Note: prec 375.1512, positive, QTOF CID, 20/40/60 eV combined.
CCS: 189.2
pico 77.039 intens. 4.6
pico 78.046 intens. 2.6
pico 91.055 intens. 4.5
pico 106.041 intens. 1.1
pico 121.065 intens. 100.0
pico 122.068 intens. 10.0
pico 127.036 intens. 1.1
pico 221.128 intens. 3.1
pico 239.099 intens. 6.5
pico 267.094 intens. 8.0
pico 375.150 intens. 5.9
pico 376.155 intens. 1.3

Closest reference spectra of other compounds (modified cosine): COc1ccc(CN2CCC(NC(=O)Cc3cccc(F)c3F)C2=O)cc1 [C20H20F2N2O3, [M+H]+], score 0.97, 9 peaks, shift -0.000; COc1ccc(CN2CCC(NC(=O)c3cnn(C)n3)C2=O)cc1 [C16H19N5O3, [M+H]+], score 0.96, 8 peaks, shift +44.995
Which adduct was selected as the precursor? [M+H]+
Possible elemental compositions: C20H20F2N2O3 (-0.7 ppm), C24H23O2P (+1.0 ppm), C12H24F2N4O5S (+1.0 ppm), C18H28ClO4P (+6.8 ppm); 103 CHNOPSFCl formulas within 10 ppm
Molecular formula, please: C20H20F2N2O3
Assign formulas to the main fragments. 267.094 C13H13F2N2O2+, 239.099 C12H13F2N2O+, 121.065 C8H9O+, 91.055 C7H7+, 77.039 C6H5+
RDBE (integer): 11
Substructures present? amide; lactam; methoxy; benzene ring; aryl fluoride
Deduced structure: COc1ccc(CN2CCC(NC(=O)Cc3cc(F)ccc3F)C2=O)cc1
